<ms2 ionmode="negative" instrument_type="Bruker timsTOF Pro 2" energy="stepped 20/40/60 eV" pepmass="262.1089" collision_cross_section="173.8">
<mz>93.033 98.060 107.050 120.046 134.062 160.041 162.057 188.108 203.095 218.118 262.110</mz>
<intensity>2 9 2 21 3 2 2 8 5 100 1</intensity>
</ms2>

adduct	[M-H]-
neutral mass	263.1158
fragments	218.118 C13H16NO2-; 203.095 C12H13NO2-; 188.108 C12H14NO-; 120.046 C7H6NO-; 98.060 C5H8NO-
formula	C14H17NO4
smiles	COc1cc(CNC(=O)C2CC2C)ccc1C(=O)O
